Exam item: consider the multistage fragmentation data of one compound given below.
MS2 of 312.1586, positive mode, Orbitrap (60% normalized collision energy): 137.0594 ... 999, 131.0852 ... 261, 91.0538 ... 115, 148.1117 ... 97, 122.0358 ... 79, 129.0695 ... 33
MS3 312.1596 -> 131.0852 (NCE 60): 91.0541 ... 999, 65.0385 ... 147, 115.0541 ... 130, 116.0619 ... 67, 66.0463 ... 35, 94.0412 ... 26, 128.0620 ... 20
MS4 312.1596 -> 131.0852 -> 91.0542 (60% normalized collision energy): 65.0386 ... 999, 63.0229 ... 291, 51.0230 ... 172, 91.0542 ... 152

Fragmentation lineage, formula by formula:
C19H22NO3+ -(C9H11NO3)-> C10H11+ -(C3H4)-> C7H7+
Which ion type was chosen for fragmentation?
[M+H]+
Neutral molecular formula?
C19H21NO3
Compound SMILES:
COc1cc(CC(=O)N2CCC(c3ccccc3)C2)ccc1O
